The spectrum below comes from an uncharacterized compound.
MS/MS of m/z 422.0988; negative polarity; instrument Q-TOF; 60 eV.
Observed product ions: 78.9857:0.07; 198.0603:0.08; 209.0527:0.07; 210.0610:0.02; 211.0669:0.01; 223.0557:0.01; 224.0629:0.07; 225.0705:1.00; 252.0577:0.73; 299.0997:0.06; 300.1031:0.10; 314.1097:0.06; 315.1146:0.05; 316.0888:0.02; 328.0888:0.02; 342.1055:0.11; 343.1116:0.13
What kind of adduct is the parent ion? [M-H]-. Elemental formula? C22H18FN3O3S. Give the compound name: N-[4-(4-fluoro-1H-1,3-benzodiazol-2-yl)phenyl]-5-methanesulfonyl-2-methylbenzamide. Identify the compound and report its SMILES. Cc1ccc(S(C)(=O)=O)cc1C(=O)Nc1ccc(-c2nc3c(F)cccc3[nH]2)cc1.
